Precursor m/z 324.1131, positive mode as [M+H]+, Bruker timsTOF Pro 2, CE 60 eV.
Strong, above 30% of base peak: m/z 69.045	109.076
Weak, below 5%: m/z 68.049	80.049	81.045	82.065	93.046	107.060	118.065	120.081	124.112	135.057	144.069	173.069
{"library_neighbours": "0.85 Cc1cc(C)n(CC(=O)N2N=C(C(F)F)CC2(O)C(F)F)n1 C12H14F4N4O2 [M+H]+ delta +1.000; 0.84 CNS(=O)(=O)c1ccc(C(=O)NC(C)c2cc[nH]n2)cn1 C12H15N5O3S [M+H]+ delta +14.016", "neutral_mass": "323.1052", "candidate_formulas": "C14H23Cl2NO3 (+1.0 ppm), C13H17N5O3S (+1.9 ppm), C9H19F2NO9 (+9.4 ppm); 56 CHNOPSFCl formulas within 10 ppm", "formula": "C13H17N5O3S", "smiles": "CNS(=O)(=O)c1ccc(C(=O)NC(C)(C)c2ncc[nH]2)cn1"}
